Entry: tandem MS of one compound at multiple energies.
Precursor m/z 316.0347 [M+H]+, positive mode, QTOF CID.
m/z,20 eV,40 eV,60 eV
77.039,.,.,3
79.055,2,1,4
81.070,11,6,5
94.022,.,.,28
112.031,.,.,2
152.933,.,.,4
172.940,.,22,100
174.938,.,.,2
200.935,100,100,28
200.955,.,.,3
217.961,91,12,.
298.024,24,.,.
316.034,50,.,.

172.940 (C6H3BrF+) becomes the base peak at high energy, while 200.935 (C7H3BrFO+) holds that role at low energy.
Can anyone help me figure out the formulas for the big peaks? 298.024 C13H14BrFNO+, 217.961 C7H6BrFNO+, 200.935 C7H3BrFO+, 172.940 C6H3BrF+, 94.022 C6H3F+, 81.070 C6H9+
What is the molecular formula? C13H15BrFNO2
Structure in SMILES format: CC1(C)C(O)CC1NC(=O)c1cc(F)ccc1Br
